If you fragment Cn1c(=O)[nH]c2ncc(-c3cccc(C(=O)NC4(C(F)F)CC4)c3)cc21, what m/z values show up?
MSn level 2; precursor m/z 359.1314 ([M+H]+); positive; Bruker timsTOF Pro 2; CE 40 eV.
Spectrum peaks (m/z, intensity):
+++, above 30% of base peak: [224.0829 225.0899 251.0933 [C14H11N4O+] 319.1201 [C18H15N4O2+] 339.1261 [C18H16FN4O2+]]
++, 5-30%: [252.0892 264.1144 274.0980 276.1033 279.0886 [C15H11N4O2+] 291.1254 359.1329 [C18H17F2N4O2+]]
